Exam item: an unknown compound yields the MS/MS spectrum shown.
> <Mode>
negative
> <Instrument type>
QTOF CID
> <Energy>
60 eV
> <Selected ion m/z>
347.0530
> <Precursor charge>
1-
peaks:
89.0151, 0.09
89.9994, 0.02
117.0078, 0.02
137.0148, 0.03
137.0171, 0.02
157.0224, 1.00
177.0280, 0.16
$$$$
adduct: [M-H]-
precursor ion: C13H11ClF3N4O2-
fragments: 177.0280 C6H4F3N2O-
formula: C13H12ClF3N4O2
smiles: Cc1nn(CC(=O)Nc2cc(C(F)(F)F)c[nH]c2=O)c(C)c1Cl
name: 2-(4-chloro-3,5-dimethyl-1H-pyrazol-1-yl)-N-[2-oxo-5-(trifluoromethyl)-1,2-dihydropyridin-3-yl]acetamide
